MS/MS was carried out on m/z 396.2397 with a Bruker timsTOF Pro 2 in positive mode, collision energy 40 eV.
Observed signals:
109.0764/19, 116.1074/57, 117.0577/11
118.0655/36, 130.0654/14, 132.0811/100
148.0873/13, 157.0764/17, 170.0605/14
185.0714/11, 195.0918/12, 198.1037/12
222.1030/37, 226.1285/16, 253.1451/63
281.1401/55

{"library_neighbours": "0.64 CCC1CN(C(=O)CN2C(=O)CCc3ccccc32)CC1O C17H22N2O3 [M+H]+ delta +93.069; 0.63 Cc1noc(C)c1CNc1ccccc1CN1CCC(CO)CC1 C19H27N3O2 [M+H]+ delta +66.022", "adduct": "[M+H]+", "candidate_formulas": "C22H29N5O2 (+0.8 ppm), C19H30FN5O3 (-2.1 ppm), C17H29F4N5O (+4.0 ppm), C15H34FN7S2 (+5.8 ppm), C20H28F3N5 (+6.9 ppm); 36 CHNOPSFCl formulas within 10 ppm", "formula": "C22H29N5O2", "smiles": "c1cccc(CN2CCC(CO)CC2)c1NCc1cc(-c2cnn(C)c2C)no1"}
